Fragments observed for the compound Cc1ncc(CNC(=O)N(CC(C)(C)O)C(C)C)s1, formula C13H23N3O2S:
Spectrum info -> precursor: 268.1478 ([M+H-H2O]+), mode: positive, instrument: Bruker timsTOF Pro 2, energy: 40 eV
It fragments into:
+, <5%: 70.065 [C4H8N+] | ++, 5-30%: 72.081 [C4H10N+],70.995,114.129 [C7H16N+],98.061 [C5H8NO+],100.022 [C4H6NS+] | +++, >30%: 112.023 [C5H6NS+]
